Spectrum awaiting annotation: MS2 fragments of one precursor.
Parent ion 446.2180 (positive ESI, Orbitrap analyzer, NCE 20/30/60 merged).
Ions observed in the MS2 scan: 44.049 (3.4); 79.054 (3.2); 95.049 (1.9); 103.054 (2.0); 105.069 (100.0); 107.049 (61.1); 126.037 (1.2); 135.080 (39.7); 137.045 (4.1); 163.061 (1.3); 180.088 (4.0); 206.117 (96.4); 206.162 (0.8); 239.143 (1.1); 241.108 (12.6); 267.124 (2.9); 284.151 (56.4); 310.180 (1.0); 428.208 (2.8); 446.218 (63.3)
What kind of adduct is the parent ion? [M+H]+
PRECURSOR_FORMULA: C25H28N5O3+
Which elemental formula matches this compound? C25H27N5O3
List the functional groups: amide; benzene ring; pyrazole; pyrimidine
Output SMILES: CCOc1ccc(CC(=O)NCCn2ncc3c(=O)n(Cc4ccccc4C)cnc32)cc1
